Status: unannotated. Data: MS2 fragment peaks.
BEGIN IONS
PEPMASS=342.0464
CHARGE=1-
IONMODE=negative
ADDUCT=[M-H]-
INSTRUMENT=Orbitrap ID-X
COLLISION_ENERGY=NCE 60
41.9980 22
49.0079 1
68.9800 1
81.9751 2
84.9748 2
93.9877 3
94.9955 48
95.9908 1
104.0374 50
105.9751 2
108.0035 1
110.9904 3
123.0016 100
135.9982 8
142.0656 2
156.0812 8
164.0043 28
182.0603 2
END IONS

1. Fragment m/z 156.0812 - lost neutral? C6H3ClN2OS
2. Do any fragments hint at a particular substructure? 41.9980 = cyanate
3. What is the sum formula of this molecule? C17H14ClN3OS
4. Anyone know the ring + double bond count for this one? 12
5. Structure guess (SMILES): O=C(CNc1cccc2ccccc12)NN=Cc1ccc(Cl)s1
